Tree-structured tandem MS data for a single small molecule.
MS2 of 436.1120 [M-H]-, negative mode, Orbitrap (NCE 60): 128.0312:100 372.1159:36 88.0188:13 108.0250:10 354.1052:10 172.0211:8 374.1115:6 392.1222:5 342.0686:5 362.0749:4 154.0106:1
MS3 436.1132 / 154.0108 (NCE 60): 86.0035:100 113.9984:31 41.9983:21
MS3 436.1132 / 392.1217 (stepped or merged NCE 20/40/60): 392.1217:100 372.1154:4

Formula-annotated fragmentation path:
C22H21ClF2NO4-, minus C15H19ClO3 gives C7H2F2NO-
C22H21ClF2NO4-, minus CO2 gives C21H21ClF2NO2-
Question: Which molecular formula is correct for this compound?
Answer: C22H22ClF2NO4
Question: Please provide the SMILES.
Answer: CC1(C)CCC(C)(C)c2c1cc(C(=O)Nc1cc(F)c(C(=O)O)c(F)c1)c(O)c2Cl
